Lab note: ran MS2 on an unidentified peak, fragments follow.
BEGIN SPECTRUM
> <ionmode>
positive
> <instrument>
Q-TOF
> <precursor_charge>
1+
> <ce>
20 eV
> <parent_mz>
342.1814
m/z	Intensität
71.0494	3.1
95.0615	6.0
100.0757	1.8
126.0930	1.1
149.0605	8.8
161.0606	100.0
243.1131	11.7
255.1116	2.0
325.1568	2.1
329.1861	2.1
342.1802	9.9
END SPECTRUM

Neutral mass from [M+H]+: 342.1814 - 1.0073 = 341.1741 Da.
Even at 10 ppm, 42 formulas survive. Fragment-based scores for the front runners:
C10H25FN7O3P +0.2 ppm, 98%
C19H23N3O3 +0.5 ppm, 98%
C12H23N9OS -1.5 ppm, 98%
C9H21F2N9O3 +1.7 ppm, 98%
C17H28NO4P -4.3 ppm, 98%
Tied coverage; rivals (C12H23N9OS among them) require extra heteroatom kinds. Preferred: C19H23N3O3, +0.5 ppm, RDBE 10.
Formulas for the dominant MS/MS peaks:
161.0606 C10H9O2+, loss of C9H15N3O
149.0605 C9H9O2+, loss of C10H15N3O
95.0615 C5H7N2+, loss of C14H17NO3
71.0494 C4H7O+, loss of C15H17N3O2
Fragment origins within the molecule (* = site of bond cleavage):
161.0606 *Cc1cc2cc(OC)ccc2o1
149.0605 *c1cc2cc(OC)ccc2o1
95.0615 *C(*)c1cnn(C)c1
It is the C19H23N3O3 compound drawn as c1cc(OC)cc2cc(CNC3CCCOC3c3cnn(C)c3)oc12.
